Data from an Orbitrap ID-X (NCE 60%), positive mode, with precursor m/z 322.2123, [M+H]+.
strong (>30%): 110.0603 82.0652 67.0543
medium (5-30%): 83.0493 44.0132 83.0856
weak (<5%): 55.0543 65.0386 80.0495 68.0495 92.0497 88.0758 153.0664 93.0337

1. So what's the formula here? C17H27N3O3
2. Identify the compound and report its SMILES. O=C(NCC(c1ccco1)N1CCOCC1)NC1CCCCC1
